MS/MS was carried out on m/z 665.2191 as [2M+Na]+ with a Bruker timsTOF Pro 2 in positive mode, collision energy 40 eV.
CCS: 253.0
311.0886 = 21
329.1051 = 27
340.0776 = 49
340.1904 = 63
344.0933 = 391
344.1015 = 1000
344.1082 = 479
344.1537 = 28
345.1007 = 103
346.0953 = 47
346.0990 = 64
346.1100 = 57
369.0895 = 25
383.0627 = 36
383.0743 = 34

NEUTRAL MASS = 321.1147
FORMULA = C15H19N3O3S
PRECURSOR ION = C30H38N6NaO6S2+
